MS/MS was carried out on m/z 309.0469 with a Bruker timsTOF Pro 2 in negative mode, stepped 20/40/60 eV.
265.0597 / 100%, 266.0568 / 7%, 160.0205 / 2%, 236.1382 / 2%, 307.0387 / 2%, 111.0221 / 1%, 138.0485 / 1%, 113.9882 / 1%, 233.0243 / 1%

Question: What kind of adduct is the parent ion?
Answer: [M-H]-
Question: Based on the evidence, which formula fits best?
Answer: C14H15ClN2O2S
Question: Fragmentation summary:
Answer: 265.0597 C13H14ClN2S-
Question: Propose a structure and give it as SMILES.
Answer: CC(c1ccc(Cl)cc1)N(C)Cc1nc(C(=O)O)cs1
Question: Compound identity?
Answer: 2-({[(1R)-1-(4-chlorophenyl)ethyl](methyl)amino}methyl)-1,3-thiazole-4-carboxylic acid
